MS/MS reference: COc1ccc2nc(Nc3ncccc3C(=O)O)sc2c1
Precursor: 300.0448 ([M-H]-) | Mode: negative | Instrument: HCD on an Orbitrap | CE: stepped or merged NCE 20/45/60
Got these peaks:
# > 30 %
164.005 [C7H4N2OS-]	300.044 [C14H10N3O3S-]	179.028 [C8H7N2OS-]
# 5–30 %
285.022 [C13H7N3O3S-]	57.975
# ≤ 5 %
94.030 [C5H4NO-]
